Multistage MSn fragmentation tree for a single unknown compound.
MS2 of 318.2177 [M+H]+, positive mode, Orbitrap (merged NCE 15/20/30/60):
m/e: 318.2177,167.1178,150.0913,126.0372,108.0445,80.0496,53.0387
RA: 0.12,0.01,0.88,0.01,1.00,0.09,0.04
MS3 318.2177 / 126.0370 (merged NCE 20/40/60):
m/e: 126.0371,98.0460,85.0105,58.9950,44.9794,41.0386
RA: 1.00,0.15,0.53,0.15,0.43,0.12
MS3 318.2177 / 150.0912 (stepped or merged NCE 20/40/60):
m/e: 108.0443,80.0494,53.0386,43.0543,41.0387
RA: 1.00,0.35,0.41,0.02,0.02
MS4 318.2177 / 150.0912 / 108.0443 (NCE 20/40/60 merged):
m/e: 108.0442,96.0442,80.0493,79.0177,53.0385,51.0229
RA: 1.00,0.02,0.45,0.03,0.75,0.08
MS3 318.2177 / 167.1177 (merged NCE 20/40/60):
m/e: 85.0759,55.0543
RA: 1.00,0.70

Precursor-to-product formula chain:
C18H28N3O2+, minus C9H16N2O gives C9H12NO+, minus C3H6 gives C6H6NO+
C18H28N3O2+, minus C9H13NO gives C9H15N2O+
Q: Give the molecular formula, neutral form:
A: C18H27N3O2
Q: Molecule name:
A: 1-CYCLOBUTANECARBONYL-4-[(6-PROPOXYPYRIDIN-3-YL)METHYL]PIPERAZINE
Q: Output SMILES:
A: CCCOc1ccc(CN2CCN(C(=O)C3CCC3)CC2)cn1
